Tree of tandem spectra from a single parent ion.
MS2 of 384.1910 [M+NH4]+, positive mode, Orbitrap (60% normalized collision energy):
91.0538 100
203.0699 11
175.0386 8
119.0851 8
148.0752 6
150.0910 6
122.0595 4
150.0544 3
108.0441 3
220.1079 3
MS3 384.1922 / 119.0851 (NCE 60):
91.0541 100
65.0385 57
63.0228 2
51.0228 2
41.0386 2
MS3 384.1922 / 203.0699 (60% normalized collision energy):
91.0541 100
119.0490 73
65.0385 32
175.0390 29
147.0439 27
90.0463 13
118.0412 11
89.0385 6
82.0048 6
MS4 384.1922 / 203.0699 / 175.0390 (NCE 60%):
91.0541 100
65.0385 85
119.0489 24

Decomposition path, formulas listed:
C21H26N3O4+, minus C12H15N3O4 gives C9H11+
C21H26N3O4+, minus C9H15N3O gives C12H11O3+, minus C2H4 gives C10H7O3+
Provide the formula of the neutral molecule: C21H22N2O4. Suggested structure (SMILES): CCOc1ccc2oc(C)c(C(=O)Nc3ccc(N(C)C(C)=O)cc3)c2c1. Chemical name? 5-ETHOXY-2-METHYL-N-[4-(N-METHYLACETAMIDO)PHENYL]-1-BENZOFURAN-3-CARBOXAMIDE.
